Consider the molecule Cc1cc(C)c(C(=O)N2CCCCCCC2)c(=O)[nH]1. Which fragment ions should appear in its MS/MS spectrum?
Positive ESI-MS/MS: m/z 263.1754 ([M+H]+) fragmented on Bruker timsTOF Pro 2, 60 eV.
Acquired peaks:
mz,intensity,formula
67.055,67,C5H7+
77.039,284,
78.034,109,C5H4N+
80.049,21,C5H6N+
93.058,307,C6H7N+
94.065,999,C6H8N+
114.128,53,C7H16N+
122.061,27,C7H8NO+
150.055,343,C8H8NO2+
